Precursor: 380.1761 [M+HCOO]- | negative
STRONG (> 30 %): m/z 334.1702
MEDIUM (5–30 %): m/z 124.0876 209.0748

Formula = C16H25N5OS
Rdbe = 7
Smiles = CCc1cc(NC(=O)NC(C)c2nc(C(C)(C)C)cs2)n(C)n1
Instrument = Orbitrap ID-X
Collision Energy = NCE 15
